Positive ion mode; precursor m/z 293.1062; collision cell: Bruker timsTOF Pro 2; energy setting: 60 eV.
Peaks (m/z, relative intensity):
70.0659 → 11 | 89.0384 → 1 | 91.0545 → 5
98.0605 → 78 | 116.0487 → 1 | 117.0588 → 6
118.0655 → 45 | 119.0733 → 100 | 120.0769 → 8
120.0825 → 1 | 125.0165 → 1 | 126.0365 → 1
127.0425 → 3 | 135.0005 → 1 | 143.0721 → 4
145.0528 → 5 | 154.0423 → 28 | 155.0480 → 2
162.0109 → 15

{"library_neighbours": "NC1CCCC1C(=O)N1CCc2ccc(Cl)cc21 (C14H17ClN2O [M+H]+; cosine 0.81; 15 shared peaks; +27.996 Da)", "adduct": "[M+H]+", "candidate_formulas": "C8H16F4N4OS (+2.8 ppm), C15H17ClN2O2 (+3.7 ppm), C9H18F2O8 (+6.7 ppm), C11H15F3N4S (+6.7 ppm), C16H12N4O2 (+9.9 ppm); 41 CHNOPSFCl formulas within 10 ppm", "formula": "C15H17ClN2O2", "fragments": "119.0733 C8H9N+, 118.0655 C8H8N+, 98.0605 C5H8NO+", "groups": "amide, lactam, benzene ring, aryl chloride", "smiles": "O=C1CCCC(CC(=O)N2CCc3ccc(Cl)cc32)N1"}
